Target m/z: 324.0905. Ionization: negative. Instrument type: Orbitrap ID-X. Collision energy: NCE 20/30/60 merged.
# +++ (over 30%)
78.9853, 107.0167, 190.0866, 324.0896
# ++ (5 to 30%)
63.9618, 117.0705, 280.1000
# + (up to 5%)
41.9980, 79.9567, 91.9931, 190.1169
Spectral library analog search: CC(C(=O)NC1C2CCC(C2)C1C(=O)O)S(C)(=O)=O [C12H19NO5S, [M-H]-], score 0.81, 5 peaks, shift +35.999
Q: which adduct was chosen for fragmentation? [M-H]-
Possible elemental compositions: C9H17F5N3O2P (-0.2 ppm), C15H19NO5S (-1.9 ppm), C12H21Cl2F4N (-2.9 ppm); 26 CHNOPSFCl formulas within 5 ppm
Which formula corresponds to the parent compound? C15H19NO5S
Fragment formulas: 280.1000 C14H18NO3S-; 190.0866 C11H12NO2-; 117.0705 C9H9-; 107.0167 C3H7O2S-; 91.9931 C2H4O2S-; 78.9853 CH3O2S-; 63.9618 O2S-
What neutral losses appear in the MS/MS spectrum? CO2 (carbon dioxide) to 280.1000
Structure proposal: CC(C(=O)N1CC(C(=O)O)C(c2ccccc2)C1)S(C)(=O)=O
